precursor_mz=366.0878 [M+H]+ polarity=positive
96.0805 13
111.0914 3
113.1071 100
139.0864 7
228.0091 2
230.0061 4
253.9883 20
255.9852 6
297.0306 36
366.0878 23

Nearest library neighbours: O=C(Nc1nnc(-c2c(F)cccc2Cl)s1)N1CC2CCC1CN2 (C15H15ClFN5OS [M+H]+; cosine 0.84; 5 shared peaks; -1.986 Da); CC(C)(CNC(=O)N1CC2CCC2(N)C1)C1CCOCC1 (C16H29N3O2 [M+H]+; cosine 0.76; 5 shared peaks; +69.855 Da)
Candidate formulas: C15H17ClN5O2P (-0.9 ppm), C16H17Cl2N5O (-1.3 ppm), C10H20FNO10S (+3.6 ppm), C14H15F4N3O2S (-4.3 ppm); 65 CHNOPSFCl formulas within 5 ppm
State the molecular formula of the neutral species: C16H17Cl2N5O
Parent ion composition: C16H18Cl2N5O+
Structure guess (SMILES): O=C(NCCN1CC=CC1)Nc1ccn(-c2ccc(Cl)cc2Cl)n1
Instrument: Orbitrap ID-X
Energy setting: NCE 20
